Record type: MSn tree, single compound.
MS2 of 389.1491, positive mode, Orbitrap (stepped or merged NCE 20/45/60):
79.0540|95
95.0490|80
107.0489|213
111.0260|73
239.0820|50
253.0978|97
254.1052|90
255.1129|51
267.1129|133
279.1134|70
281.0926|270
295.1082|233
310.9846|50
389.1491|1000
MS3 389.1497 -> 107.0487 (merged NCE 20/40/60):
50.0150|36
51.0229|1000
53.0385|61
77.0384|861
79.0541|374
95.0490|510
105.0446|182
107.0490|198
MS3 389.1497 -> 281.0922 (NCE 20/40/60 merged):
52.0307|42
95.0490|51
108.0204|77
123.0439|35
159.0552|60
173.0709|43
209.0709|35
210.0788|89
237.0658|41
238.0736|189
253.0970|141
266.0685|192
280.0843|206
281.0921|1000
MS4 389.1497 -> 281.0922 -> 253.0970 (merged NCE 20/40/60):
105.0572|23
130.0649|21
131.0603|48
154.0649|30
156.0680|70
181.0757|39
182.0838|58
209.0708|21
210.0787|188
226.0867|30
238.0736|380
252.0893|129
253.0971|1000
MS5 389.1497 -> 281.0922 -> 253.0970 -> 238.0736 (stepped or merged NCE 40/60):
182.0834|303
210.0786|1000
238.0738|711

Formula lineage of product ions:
C23H21N2O4+ -(C16H14N2O3)-> C7H7O+
C23H21N2O4+ -(C7H8O)-> C16H13N2O3+ -(CO)-> C15H13N2O2+ -(CH3)-> C14H10N2O2+
Adduct: [M+H]+
Formula: C23H20N2O4
Smiles: COc1ccc2oc(-c3cccc(NC(=O)COc4ccccc4)c3C)nc2c1
